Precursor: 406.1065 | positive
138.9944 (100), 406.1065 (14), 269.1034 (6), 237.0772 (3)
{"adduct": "[M+H]+", "formula": "C21H16ClN5O2", "precursor_ion": "C21H17ClN5O2+", "fragments": "269.1034 C14H13N4O2+; 237.0772 C13H9N4O+; 138.9944 C7H4ClO+", "smiles": "c1(NC(=O)c2ccccc2Cl)c(C#N)c2nc3ccccc3nc2n1CCOC", "name": "2-chloro-N-[3-cyano-1-(2-methoxyethyl)-1H-pyrrolo[2,3-b]quinoxalin-2-yl]benzamide", "instrument": "Orbitrap ID-X", "collision_energy": "NCE 20%"}
